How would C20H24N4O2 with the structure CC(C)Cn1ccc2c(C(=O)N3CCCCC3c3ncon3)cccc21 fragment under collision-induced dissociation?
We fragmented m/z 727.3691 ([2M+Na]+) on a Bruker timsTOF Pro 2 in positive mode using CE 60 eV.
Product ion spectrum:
172.1103:53 177.0757:69 200.1075:999[C13H14NO+] 375.1787:370[C20H24N4NaO2+]
Collision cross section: 271.4
